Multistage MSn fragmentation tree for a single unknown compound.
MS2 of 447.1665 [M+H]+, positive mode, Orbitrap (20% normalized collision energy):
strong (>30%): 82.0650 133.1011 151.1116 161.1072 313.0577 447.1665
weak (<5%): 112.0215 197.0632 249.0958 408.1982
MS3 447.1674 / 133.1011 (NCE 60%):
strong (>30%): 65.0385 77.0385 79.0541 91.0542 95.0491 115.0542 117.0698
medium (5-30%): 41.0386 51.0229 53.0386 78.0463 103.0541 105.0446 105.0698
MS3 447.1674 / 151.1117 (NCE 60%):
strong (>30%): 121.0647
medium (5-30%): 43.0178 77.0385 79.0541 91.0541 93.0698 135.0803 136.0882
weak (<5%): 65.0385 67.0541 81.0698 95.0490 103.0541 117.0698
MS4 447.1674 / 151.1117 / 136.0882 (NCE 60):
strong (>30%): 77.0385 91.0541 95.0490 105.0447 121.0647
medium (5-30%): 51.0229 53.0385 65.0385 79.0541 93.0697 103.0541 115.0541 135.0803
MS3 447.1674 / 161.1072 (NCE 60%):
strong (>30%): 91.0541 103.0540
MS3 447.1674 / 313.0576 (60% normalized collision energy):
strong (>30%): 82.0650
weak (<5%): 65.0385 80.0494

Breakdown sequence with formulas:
C19H26F3N4O3S+, minus C9H13F3N4O3S gives C10H13+
C19H26F3N4O3S+, minus C10H14 gives C9H12F3N4O3S+
formula: C19H25F3N4O3S
smiles: Cc1cc(C)c(C)c(S(=O)(=O)N2CCC(n3nc(C(F)(F)F)n(C)c3=O)CC2)c1C
